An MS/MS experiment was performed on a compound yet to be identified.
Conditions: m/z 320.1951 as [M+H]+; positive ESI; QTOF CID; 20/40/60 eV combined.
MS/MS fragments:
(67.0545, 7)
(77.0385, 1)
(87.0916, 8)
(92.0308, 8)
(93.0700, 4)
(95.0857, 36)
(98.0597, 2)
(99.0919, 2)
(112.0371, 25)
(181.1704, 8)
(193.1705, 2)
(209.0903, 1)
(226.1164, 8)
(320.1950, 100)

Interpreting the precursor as [M+H]+ gives M = 320.1951 - 1.0073, i.e. 319.1878 Da.
10 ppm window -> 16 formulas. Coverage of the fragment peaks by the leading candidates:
C15H24F3N3O +2.1 ppm, 100%
C11H26N7O2P -2.3 ppm, 93%
C13H21N9O +2.9 ppm, 93%
C12H25N5O5 +7.1 ppm, 92%
Unlike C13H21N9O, C15H24F3N3O can explain m/z 92.0308, namely as C3H4F2N+.
Result: C15H24F3N3O explains the most MS/MS signal at +2.1 ppm, RDBE 4.
The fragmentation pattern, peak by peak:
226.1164 C8H15F3N3O+, loss of C7H10
181.1704 C11H21N2+, loss of C4H4F3NO
112.0371 C3H5F3N+, loss of C12H20N2O
95.0857 C7H11+, loss of C8H14F3N3O
87.0916 C4H11N2+, loss of C11H14F3NO
Portions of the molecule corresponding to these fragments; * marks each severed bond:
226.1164 *N1CCN(C(=O)CNCC(F)(F)F)CC1
181.1704 *N1CCN(C2CC3CCC2C3)CC1
112.0371 *CNCC(F)(F)F
95.0857 *C1CC2CCC1C2
Verdict: O=C(CNCC(F)(F)F)N1CCN(C2CC3CCC2C3)CC1 (formula C15H24F3N3O).
Mirror-image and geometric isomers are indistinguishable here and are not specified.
